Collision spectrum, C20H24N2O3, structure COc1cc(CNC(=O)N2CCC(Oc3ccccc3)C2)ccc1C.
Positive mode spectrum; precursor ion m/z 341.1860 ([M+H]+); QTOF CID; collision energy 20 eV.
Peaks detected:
164.108:100 341.187:76 190.087:57 135.081:55 70.066:7 219.113:4 162.056:3 207.113:3
CCS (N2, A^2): 187.5
